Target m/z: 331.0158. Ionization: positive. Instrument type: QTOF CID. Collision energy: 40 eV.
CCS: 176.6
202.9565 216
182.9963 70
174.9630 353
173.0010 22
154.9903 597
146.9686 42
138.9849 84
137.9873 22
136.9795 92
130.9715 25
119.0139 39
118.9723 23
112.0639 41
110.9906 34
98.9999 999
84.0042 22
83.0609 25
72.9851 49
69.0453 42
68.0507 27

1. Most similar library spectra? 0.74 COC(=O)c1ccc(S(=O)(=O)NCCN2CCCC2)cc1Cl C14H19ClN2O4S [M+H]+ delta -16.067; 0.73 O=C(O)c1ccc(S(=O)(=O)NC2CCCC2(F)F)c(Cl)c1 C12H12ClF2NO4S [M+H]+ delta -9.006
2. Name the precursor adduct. [M+H]+
3. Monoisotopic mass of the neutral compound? 330.0077
4. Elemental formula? C12H11ClN2O5S
5. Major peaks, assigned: 202.9565 C7H4ClO3S+; 174.9630 C6H4ClO2S+; 136.9795 C7H2ClO+
6. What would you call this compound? 2-chloro-4-[(5-ethyl-1,2-oxazol-4-yl)sulfamoyl]benzoic acid
7. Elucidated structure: CCc1oncc1NS(=O)(=O)c1ccc(C(=O)O)c(Cl)c1
